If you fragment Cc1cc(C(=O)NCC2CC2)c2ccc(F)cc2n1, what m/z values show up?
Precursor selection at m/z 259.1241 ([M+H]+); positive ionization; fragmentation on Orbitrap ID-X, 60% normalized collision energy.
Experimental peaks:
146.0401:6%[C9H5FN+] 160.0557:7%[C10H7FN+] 161.0635:100%[C10H8FN+] 162.0713:84%[C10H9FN+] 175.0792:6% 177.0823:33%[C10H10FN2+] 178.0663:13% 205.0772:51%[C11H10FN2O+]
